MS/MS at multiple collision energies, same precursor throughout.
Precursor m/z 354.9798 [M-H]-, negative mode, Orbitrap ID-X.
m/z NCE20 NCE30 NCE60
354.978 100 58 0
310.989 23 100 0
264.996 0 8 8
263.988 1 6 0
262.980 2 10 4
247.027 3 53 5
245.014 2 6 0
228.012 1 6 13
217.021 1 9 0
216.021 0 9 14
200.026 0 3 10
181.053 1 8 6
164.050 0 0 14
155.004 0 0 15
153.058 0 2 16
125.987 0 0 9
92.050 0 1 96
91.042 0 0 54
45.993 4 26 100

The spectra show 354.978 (C13H8ClN2O6S-) as the strongest signal at low energy, with 45.993 (NO2-) taking its place at high energy.
{"fragments": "310.989 C12H8ClN2O4S-; 228.012 C12H6NO2S-; 92.050 C6H6N-; 91.042 C6H5N-; 45.993 NO2-", "formula": "C13H9ClN2O6S", "class": "Sulfanilides", "smiles": "O=C(O)c1ccccc1NS(=O)(=O)c1ccc(Cl)c([N+](=O)[O-])c1"}
